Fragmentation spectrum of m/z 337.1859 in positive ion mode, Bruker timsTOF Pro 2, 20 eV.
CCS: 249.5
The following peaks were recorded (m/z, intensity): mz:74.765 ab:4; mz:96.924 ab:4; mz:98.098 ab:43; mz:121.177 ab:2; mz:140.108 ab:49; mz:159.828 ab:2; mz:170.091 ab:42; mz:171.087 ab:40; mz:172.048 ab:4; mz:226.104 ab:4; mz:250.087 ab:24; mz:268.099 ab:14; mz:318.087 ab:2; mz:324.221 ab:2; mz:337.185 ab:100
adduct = [M+H]+
precursor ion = C16H25N4O4+
formula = C16H24N4O4
rdbe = 7
smiles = CC(=O)NC(CC1CCC1)C(=O)N1CC(OCc2nc(C)no2)C1
name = N-[(2R)-3-cyclobutyl-1-{3-[(3-methyl-1,2,4-oxadiazol-5-yl)methoxy]azetidin-1-yl}-1-oxopropan-2-yl]acetamide
